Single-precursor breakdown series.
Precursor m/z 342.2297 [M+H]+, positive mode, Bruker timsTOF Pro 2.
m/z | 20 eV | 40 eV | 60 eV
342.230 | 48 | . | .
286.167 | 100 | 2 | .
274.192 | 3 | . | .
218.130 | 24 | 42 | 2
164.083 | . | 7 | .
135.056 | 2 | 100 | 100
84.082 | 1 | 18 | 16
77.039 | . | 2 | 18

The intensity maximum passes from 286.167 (C15H20N5O+) at low energy to 135.056 (C7H7N2O+) at high energy.
{"fragments": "286.167 C15H20N5O+; 218.130 C12H16N3O+; 135.056 C7H7N2O+; 84.082 C5H10N+", "formula": "C19H27N5O", "smiles": "CC(C)(C)n1nc(C2CC2)cc1C(=O)N1CCCC(n2cccn2)C1", "name": "1-(1-tert-butyl-3-cyclopropyl-1H-pyrazole-5-carbonyl)-3-(1H-pyrazol-1-yl)piperidine"}
